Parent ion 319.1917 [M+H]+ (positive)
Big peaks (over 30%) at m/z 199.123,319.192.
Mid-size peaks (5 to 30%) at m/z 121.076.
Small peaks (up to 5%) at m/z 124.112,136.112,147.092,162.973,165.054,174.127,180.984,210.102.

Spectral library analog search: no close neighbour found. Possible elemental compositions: C20H22N4 (-0.1 ppm), C9H25ClF2N8 (-4.6 ppm), C17H28F2OS (+4.8 ppm); 10 CHNOPSFCl formulas within 5 ppm. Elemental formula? C20H22N4. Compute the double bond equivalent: 12. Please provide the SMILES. Cc1ccc2cc(C)c(N3CCN(c4ccccn4)CC3)nc2c1. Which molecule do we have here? 3,7-dimethyl-2-[4-(2-pyridinyl)-1-piperazinyl]quinoline. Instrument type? Orbitrap ID-X. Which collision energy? 20% (normalized).
